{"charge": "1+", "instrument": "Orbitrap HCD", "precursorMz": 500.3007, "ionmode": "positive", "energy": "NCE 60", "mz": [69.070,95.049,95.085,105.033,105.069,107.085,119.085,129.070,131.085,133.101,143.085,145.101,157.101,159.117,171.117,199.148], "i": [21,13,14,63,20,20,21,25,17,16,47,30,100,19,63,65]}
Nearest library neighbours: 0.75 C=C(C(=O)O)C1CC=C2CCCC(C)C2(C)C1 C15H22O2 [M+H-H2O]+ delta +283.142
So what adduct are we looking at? [M+NH4]+
Determine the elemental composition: C29H38O6
Fragmentation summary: 199.148 C15H19+, 171.117 C13H15+, 157.101 C12H13+
Telltale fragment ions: 105.033 = benzoyl
Calc. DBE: 11
Likely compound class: Lipids and lipid-like molecules > Prenol lipids > Diterpenoids
Moieties: ester, ketone, alcohol, benzene ring
Please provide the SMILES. CC(=O)OC1C(OC(=O)c2ccccc2)C2C(C)(C)CC(=O)CC2(C)C23CCC(C)(C2)C(O)CC13
